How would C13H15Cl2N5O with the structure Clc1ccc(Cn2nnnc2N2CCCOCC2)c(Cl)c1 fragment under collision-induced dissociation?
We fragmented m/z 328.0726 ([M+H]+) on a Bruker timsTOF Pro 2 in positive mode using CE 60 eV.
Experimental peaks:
MZ,Abund
89.0388,8
99.0000,3
123.0001,25
124.0077,13
132.9612,4
158.9769,100
Collision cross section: 169.7
